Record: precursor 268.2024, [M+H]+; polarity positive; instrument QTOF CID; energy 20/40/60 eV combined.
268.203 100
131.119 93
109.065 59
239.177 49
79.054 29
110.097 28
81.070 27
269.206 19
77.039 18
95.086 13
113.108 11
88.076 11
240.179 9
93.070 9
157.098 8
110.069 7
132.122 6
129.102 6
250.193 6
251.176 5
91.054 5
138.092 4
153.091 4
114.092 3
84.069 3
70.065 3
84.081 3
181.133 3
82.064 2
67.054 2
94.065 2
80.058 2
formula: C14H25N3O2
smiles: O=C(C1NCC12CCCC2)N1CCN(CCO)CC1
name: 2-(4-{2-azaspiro[3.4]octane-1-carbonyl}piperazin-1-yl)ethan-1-ol
